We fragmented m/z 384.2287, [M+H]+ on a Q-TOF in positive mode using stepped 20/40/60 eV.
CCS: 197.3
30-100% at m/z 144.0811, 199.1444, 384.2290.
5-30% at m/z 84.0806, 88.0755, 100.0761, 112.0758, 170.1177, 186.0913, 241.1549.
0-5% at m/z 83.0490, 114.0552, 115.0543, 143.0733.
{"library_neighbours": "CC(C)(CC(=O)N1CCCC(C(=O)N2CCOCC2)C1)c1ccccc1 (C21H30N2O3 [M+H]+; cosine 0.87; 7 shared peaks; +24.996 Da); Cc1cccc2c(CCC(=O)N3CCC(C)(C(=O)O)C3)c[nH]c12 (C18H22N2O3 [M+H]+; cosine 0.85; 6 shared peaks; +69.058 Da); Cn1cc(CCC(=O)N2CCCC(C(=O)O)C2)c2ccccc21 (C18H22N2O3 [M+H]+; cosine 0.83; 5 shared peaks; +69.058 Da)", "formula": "C22H29N3O3", "precursor_ion": "C22H30N3O3+", "fragments": "199.1444 C10H19N2O2+; 144.0811 C10H10N+; 112.0758 C6H10NO+", "smiles": "Cc1ccc2[nH]cc(CCC(=O)N3CC(C)C(C(=O)N4CCOCC4)C3)c2c1"}
